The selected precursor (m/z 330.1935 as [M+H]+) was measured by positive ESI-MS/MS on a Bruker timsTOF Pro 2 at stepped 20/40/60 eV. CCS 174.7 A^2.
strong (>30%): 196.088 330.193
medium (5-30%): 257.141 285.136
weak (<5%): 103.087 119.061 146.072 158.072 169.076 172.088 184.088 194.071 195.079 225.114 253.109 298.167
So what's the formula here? C17H23N5O2
Tentative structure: COC1CC(c2nc(-c3cccnc3)c[nH]2)N(C(=O)CN(C)C)C1
